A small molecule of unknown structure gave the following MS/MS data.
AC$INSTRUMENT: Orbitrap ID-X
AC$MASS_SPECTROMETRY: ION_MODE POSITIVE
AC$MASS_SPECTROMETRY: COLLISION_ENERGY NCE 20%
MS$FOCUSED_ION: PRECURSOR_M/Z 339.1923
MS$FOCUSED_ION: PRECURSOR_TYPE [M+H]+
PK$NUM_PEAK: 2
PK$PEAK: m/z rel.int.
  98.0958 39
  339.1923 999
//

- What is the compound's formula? C18H22N6O
- Functional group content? aniline nitrogen, benzene ring, piperidine
- Putative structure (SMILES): Cc1cccc(Nc2nc3nonc3nc2N2CCC(C)CC2)c1C
